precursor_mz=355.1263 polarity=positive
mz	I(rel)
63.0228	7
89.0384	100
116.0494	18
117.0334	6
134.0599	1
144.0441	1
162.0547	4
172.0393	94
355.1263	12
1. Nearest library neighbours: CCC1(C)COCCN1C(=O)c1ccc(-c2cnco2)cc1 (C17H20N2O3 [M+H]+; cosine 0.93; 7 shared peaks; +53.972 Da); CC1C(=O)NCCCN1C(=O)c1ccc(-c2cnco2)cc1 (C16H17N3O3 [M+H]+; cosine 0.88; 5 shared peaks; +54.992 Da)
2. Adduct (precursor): [M+H]+
3. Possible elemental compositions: C17H17F3N2O3 (-0.3 ppm), C9H19ClF4N6O2 (-1.1 ppm), C15H22N4O2S2 (+1.7 ppm), C12H18ClF3N6O (+2.1 ppm), C10H17F3N8OS (-2.2 ppm); 48 CHNOPSFCl formulas within 5 ppm
4. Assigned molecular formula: C17H17F3N2O3
5. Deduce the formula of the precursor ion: C17H18F3N2O3+
6. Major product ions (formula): 172.0393 C10H6NO2+, 117.0334 C8H5O+, 116.0494 C8H6N+, 89.0384 C7H5+
7. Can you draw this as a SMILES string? C(=O)(c1ccc(-c2cnco2)cc1)N1CCCC(O)(C(F)(F)F)CC1
8. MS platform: Orbitrap ID-X, MSn scans merged into one pseudo-MS2
9. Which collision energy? NCE 20/30/40/60 merged
